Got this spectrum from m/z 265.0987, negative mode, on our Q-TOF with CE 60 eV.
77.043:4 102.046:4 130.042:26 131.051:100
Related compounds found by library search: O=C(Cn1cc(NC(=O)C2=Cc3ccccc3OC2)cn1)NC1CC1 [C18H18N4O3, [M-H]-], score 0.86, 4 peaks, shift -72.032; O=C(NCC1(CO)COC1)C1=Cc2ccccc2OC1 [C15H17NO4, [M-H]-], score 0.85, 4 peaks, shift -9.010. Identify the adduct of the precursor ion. [M-H]-. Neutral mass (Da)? 266.1055. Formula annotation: C16H14N2O2. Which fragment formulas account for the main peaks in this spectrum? 131.051 C9H7O-, 130.042 C9H6O-, 102.046 C8H6-. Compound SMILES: O=C(NCCc1cc2ccccc2o1)c1ccncc1. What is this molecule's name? N-[2-(1-benzofuran-2-yl)ethyl]pyridine-4-carboxamide.
